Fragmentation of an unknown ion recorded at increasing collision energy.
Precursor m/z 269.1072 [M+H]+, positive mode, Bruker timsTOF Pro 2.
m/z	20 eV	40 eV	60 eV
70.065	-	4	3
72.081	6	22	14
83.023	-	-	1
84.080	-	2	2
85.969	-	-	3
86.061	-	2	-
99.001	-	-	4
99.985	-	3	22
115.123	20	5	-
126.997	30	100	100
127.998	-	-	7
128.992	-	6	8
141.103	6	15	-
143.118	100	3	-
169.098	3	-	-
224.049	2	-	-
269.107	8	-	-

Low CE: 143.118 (C7H15N2O+) most intense. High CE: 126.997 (C4H3N2OS+) most intense.
Interpreted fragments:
143.118 C7H15N2O+, 141.103 C7H13N2O+, 126.997 C4H3N2OS+, 115.123 C6H15N2+, 72.081 C4H10N+
Top-ranked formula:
C11H16N4O2S
Structure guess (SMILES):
CCN1CCCN(C(=O)Nc2nccs2)CC1=O
What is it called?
4-ethyl-3-oxo-N-(1,3-thiazol-2-yl)-1,4-diazepane-1-carboxamide
